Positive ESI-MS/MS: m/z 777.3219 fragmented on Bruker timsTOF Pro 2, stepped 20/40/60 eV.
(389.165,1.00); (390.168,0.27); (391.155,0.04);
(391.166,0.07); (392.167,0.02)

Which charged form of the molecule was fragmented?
[2M+H]+
Which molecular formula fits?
C19H24N4O3S
